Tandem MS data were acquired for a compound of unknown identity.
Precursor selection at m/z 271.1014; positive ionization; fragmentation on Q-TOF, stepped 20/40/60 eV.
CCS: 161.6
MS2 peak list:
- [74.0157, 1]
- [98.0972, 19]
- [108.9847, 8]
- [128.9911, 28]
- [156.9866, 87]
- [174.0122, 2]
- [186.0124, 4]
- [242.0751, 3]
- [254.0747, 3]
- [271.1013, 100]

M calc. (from [M+H]+): 271.1014 - 1.0073 = 270.0941 Da
formula_candidates=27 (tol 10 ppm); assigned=C13H16ClFN2O; error=+2.2 ppm; rdbe=6
Reading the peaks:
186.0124 C8H6ClFNO+, loss of C5H11N
156.9866 C7H3ClFO+, loss of C6H14N2
128.9911 C6H3ClF+, loss of C7H14N2O
98.0972 C6H12N+, loss of C7H5ClFNO
Each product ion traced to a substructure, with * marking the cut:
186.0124 *CNC(=O)c1ccc(Cl)cc1F
156.9866 *C(=O)c1ccc(Cl)cc1F
128.9911 *c1ccc(Cl)cc1F
98.0972 *CCC1CCNC1
The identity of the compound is O=C(NCCC1CCNC1)c1ccc(Cl)cc1F, formula C13H16ClFN2O.
